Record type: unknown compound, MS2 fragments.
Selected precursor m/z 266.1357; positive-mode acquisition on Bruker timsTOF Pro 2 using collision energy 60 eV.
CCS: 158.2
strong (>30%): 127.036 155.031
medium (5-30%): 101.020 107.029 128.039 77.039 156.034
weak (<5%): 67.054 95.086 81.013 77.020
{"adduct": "[M+H-H2O]+", "formula": "C15H19F2NO2", "smiles": "Cc1cc(C(=O)NCC2CCCC(O)C2)c(F)cc1F"}
